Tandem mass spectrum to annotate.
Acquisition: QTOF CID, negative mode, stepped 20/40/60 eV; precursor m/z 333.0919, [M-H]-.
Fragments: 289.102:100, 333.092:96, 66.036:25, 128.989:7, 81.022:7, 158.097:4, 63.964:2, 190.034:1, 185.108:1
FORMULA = C16H18N2O4S
SMILES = CC1(C)CC(NS(=O)(=O)c2c[nH]c(C(=O)O)c2)c2ccccc21
